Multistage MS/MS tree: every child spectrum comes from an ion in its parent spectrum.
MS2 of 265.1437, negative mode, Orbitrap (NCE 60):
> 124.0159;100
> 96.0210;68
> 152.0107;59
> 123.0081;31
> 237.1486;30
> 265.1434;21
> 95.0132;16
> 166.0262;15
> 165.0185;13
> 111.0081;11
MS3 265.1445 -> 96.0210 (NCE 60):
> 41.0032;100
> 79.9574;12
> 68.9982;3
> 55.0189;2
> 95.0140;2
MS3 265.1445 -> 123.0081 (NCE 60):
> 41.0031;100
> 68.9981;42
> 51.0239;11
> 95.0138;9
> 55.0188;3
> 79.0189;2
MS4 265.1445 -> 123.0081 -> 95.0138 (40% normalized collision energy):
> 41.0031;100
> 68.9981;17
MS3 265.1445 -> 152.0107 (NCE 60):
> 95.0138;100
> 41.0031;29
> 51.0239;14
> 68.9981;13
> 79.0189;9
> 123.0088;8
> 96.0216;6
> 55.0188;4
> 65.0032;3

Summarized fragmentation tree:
C15H21O4- -(C10H17O2)-> C5H4O2-
C15H21O4- -(C9H18O)-> C6H3O3- -(CO)-> C5H3O2-
C15H21O4- -(C8H17)-> C7H4O4-
What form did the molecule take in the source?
[M-H]-
Suggest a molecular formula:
C15H22O4
What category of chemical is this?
Organic oxygen compounds > Organooxygen compounds
Predicted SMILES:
CCCCCCCCCC1=C(O)C(=O)C=C(O)C1=O
Compound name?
Homoembelin
